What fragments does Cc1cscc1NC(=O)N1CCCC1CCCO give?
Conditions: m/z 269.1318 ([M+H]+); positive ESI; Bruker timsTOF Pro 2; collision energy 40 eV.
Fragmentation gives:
95.086 : 100 C7H11+
70.066 : 46 C4H8N+
114.038 : 45 C5H8NS+
114.055 : 42 C5H8NO2+
110.096 : 30 C7H12N+
138.091 : 29 C8H12NO+
113.097 : 24 C7H13O+
71.050 : 22 C4H7O+
93.071 : 22 C7H9+
67.055 : 20 C5H7+
81.058 : 15 C5H7N+
140.017 : 12 C6H6NOS+
84.081 : 11 C5H10N+
126.092 : 9 C7H12NO+
83.086 : 8 C6H11+
112.113 : 8 C7H14N+
80.049 : 7 C5H6N+
91.055 : 7 C7H7+
77.040 : 6 C6H5+
130.123 : 6 C7H16NO+
